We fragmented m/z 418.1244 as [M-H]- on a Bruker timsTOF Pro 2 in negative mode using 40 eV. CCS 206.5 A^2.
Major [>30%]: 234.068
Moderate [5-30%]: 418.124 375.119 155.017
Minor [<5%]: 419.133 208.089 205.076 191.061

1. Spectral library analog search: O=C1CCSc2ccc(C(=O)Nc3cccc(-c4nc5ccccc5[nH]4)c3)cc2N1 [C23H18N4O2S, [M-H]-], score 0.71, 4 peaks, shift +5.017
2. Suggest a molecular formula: C23H21N3O3S
3. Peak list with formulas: 234.068 C14H8N3O-; 208.089 C13H10N3-; 191.061 C13H7N2-; 155.017 C7H7O2S-
4. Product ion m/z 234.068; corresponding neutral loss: C9H12O2S
5. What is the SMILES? C(C)c1ccc(S(C)(=O)=O)cc1C(=O)Nc1ccc(-c2nc3ccccc3[nH]2)cc1
